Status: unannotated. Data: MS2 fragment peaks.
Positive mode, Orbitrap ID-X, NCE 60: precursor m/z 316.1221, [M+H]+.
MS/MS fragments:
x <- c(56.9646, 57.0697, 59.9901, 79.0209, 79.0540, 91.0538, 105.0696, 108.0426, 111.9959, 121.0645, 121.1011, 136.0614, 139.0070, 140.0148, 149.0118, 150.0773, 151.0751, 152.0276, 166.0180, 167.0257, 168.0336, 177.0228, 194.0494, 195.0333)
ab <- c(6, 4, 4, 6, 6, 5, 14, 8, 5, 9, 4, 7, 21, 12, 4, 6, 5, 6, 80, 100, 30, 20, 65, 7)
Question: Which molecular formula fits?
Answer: C15H17N5OS
Question: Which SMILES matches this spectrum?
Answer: Cc1ccc(OCCSc2nc3ncnc(N)c3[nH]2)cc1C
